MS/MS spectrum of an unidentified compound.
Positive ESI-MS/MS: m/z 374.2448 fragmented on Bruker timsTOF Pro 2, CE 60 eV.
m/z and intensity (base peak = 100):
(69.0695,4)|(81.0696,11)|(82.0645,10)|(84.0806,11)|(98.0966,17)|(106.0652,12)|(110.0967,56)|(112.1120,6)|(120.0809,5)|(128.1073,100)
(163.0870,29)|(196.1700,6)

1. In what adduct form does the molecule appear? [M+H]+
2. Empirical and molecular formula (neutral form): C21H31N3O3
3. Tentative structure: CNC(=O)c1cccc(NC(=O)C(C)N2CCC(OC3CCCC3)CC2)c1
